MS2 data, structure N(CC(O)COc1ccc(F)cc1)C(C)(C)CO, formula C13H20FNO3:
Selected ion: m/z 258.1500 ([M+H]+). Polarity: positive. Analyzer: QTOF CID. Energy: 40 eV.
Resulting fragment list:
125.040 (100, C7H6FO+), 95.029 (77, C6H4F+), 97.045 (63, C6H6F+), 123.061 (59, C8H8F+), 103.054 (50, C8H7+), 151.055 (29, C9H8FO+), 77.039 (16, C6H5+), 73.064 (12, C4H9O+), 74.061 (11, C3H8NO+), 109.046 (7, C7H6F+), 75.023 (7, C6H3+), 113.038 (5, C9H5+), 112.031 (5, C6H5FO+), 133.045 (5, C9H6F+), 186.093 (4, C9H13FNO2+), 105.034 (4, C7H5O+)
